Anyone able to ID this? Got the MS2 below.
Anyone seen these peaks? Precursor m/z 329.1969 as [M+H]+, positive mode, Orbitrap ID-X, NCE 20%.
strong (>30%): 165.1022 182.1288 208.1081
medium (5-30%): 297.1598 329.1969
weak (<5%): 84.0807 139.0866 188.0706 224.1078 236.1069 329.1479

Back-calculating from [M+H]+, 329.1969 - 1.0073 yields a neutral mass of 328.1896 Da.
Accurate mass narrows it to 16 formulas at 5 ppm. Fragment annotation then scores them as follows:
C18H24N4O2 -0.9 ppm, 97%
C9H26FN8O2P -1.3 ppm, 45%
C11H21FN10O +3.8 ppm, 56%
C15H25FN4O3 -4.4 ppm, 94%
Fragment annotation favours C18H24N4O2, with a -0.9 ppm error and RDBE of 9.
What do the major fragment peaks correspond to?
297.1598 C18H21N2O2+, loss of H4N2
208.1081 C10H14N3O2+, loss of C8H11N
182.1288 C9H16N3O+, loss of C9H9NO
165.1022 C9H13N2O+, loss of C9H12N2O
139.0866 C7H11N2O+, loss of C11H14N2O
Q: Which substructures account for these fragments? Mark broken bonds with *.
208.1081 *C(=O)N1CCC(c2noc(N)c2C)CC1
182.1288 *N1CCC(c2noc(N)c2C)CC1
Assigned: 4-(5-AMINO-4-METHYL-1,2-OXAZOL-3-YL)-N-(2-PHENYLETHYL)PIPERIDINE-1-CARBOXAMIDE / C18H24N4O2 / Cc1c(C2CCN(C(=O)NCCc3ccccc3)CC2)noc1N
